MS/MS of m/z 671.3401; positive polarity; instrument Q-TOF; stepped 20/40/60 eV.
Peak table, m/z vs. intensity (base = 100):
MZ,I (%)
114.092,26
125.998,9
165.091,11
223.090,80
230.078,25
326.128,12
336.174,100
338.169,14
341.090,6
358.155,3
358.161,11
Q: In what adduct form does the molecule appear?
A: [2M+H]+
Q: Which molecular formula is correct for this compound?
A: C17H25N3O2S
Q: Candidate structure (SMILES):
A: n1scc(C(=O)N2CCCC(N(C(C)=O)C3CCC3)CC2)c1C
